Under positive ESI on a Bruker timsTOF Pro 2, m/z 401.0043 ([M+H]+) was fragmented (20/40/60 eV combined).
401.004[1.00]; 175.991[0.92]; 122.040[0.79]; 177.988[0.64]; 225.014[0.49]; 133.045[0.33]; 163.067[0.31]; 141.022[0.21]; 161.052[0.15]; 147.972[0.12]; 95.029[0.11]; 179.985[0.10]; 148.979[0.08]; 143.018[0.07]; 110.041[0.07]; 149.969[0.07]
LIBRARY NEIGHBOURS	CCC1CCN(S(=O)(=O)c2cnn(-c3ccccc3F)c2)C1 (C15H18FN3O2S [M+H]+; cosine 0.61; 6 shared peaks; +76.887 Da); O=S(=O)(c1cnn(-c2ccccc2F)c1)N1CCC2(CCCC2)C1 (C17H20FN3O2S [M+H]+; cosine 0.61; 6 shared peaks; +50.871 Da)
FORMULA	C15H11Cl2FN4O2S
FRAGMENTS	163.067 C9H8FN2+; 161.052 C9H6FN2+; 141.022 C6H6ClN2+
SMILES	Cc1nc(NS(=O)(=O)c2cnn(-c3ccccc3F)c2)c(Cl)cc1Cl
